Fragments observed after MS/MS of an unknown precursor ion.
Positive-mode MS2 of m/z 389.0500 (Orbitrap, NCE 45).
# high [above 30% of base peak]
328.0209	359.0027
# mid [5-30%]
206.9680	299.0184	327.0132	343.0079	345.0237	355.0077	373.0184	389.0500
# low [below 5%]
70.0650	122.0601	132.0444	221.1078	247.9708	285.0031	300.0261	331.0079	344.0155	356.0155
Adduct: [M+H]+
Formula: C18H17BrN2O3
Smiles: COc1cc(Nc2ccnc3ccc(Br)cc23)cc(OC)c1OC
Name: SGC-GAK-1
